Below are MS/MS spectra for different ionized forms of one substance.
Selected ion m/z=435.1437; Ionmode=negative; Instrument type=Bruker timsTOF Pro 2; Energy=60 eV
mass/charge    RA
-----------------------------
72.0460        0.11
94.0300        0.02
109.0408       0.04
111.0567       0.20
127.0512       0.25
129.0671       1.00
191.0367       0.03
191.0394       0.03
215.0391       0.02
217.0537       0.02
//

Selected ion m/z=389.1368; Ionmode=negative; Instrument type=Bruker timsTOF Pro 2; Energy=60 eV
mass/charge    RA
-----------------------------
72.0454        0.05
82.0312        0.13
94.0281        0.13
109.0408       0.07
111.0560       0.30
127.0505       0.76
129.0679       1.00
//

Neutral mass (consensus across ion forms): 390.1455 from 435.1437 as [M+HCOO]-, 390.1441 from 389.1368 as [M-H]-
{"formula": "C19H23ClN4O3", "fragments": "from the [M+HCOO]- precursor, 129.0671 C5H9N2O2-; 127.0512 C5H7N2O2-; 111.0567 C5H7N2O-; 109.0408 C5H5N2O-; 72.0460 C3H6NO-", "smiles": "CC(=O)N1CC(O)CC1C(=O)NC(C)c1cnn(-c2ccc(Cl)cc2)c1C"}
